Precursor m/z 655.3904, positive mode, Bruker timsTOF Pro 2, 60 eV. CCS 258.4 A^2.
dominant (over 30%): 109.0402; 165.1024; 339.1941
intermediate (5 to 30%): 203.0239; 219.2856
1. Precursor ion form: [2M+Na]+
2. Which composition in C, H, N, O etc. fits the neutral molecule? C16H24N6O
3. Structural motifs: amide; pyrrolidine; pyrazole
4. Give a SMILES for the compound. c1c(C(=O)N2CCCC2c2n[nH]c(C)n2)c(C)nn1CCCC
